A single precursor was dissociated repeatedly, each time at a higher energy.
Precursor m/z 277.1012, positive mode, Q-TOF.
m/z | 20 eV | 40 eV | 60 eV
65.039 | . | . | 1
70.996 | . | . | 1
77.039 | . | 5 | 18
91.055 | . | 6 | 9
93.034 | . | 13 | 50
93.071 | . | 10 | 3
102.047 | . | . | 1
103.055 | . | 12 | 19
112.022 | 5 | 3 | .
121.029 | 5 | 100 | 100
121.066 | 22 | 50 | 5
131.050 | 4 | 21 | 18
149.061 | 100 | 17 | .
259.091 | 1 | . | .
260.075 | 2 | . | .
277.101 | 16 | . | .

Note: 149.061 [C9H9O2+] is the top peak at low CE, replaced by 121.029 [C7H5O2+] once the energy is high.
By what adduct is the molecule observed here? [M+H]+. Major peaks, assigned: 149.061 C9H9O2+, 131.050 C9H7O+, 121.066 C8H9O+, 121.029 C7H5O2+, 103.055 C8H7+, 93.034 C6H5O+, 77.039 C6H5+. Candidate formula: C14H16N2O2S. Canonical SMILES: CCOc1ccccc1C(=O)NCc1csc(C)n1.
